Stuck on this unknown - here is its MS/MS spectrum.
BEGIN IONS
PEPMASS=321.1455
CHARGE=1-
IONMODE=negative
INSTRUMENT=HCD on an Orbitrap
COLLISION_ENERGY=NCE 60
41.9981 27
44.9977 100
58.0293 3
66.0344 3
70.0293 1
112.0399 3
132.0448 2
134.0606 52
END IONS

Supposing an [M+HCOO]- ion, M works out to 321.1455 - 44.9982 = 276.1473 Da.
Only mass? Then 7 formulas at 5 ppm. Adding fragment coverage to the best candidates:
C15H20N2O3 -0.3 ppm, 100%
C13H22F2N2S +0.4 ppm, 99%
C10H21ClN6O +2.8 ppm, 72%
C8H20N8OS -2.8 ppm, 99%
C9H21N6O2P +3.4 ppm, 100%
Candidate C15H20N2O3 preferred (-0.3 ppm, RDBE 7); candidates such as C9H21N6O2P achieve the same coverage only with more heteroatom kinds.
Key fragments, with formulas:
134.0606 C8H8NO-, loss of C8H13NO4
112.0399 C5H6NO2-, loss of C11H15NO3
66.0344 C4H4N-, loss of C12H17NO5
41.9981 CNO-, loss of C15H21NO4; cyanate
Substructure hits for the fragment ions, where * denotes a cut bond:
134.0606 *Nc1cccc2c1CCO2
Compound: O=C(NCCC1(O)CCC1)Nc1cccc2c1CCO2; Formula: C15H20N2O3
